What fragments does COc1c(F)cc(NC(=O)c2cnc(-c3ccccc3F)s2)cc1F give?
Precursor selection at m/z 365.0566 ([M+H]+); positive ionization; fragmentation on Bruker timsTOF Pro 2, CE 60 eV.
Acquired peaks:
89.039 (0.34); 116.050 (1.00); 122.041 (1.00); 139.001 (0.33); 152.009 (0.62); 160.021 (0.24); 179.020 (0.77); 180.028 (0.71)
CCS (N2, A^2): 179.8
